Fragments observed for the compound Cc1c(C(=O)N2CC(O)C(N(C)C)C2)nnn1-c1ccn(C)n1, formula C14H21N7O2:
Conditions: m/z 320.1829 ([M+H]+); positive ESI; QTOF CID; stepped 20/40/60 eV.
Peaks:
93.0460 5 C5H5N2+
108.0574 5
109.0769 30 C6H9N2+
122.0721 26
134.0722 10
136.0877 18
162.0673 23
164.0828 100
292.1777 10
320.1841 31 C14H22N7O2+
